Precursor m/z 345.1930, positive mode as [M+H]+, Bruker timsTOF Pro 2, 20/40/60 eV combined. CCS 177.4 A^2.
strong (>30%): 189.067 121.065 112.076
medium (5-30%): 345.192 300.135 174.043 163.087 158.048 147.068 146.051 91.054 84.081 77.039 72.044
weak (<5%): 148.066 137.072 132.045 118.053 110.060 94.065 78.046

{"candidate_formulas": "C12H30Cl2N6O (-0.3 ppm), C9H26FN8O3P (+2.2 ppm), C18H24N4O3 (+2.6 ppm), C14H29FO8 (+3.1 ppm); 42 CHNOPSFCl formulas within 10 ppm", "formula": "C18H24N4O3", "precursor_ion": "C18H25N4O3+", "smiles": "COc1ccc(Cc2noc(C3CCN(C(=O)N(C)C)CC3)n2)cc1"}
